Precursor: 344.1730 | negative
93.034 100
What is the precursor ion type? [M-H]-. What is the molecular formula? C17H23N5O3. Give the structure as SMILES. COC1CC(C(=O)NCc2nc(COc3ccccc3)n[nH]2)N(C)C1. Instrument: Bruker timsTOF Pro 2. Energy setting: 60 eV. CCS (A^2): 212.9.
